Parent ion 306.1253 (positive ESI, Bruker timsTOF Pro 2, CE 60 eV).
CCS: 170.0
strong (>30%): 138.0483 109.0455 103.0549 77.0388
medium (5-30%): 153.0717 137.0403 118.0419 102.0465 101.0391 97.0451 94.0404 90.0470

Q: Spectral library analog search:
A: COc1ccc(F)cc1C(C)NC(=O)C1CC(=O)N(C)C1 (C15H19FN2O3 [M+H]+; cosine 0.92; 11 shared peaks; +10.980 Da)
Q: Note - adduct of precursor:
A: [M+H]+
Q: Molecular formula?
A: C15H16FN3O3
Q: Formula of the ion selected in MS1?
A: C15H17FN3O3+
Q: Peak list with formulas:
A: 137.0403 C8H6FO+, 109.0455 C7H6F+, 77.0388 C6H5+
Q: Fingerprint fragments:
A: 109.0455 = fluorobenzyl; 77.0388 = phenyl
Q: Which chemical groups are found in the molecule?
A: ester; methoxy; benzene ring; aryl fluoride
Q: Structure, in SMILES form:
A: COC(=O)c1ccc(NC(C)c2cc(F)ccc2OC)nn1
